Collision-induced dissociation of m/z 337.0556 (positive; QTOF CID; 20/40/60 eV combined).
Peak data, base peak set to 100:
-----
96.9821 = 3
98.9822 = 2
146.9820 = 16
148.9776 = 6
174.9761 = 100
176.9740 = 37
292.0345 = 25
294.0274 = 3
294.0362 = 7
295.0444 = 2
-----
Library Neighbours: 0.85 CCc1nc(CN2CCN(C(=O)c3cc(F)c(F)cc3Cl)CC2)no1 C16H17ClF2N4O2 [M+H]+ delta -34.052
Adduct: [M+H]+
Formula: C16H11ClF2N2O2
Fragments: 294.0362 C14H9ClF2N2O+, 292.0345 C15H9ClF2NO+, 174.9761 C7H2ClF2O+, 146.9820 C6H2ClF2+
Smiles: NC(=O)C1Cc2ccccc2N1C(=O)c1ccc(F)c(Cl)c1F
Name: (2S)-1-(3-chloro-2,4-difluorobenzoyl)-2,3-dihydro-1H-indole-2-carboxamide
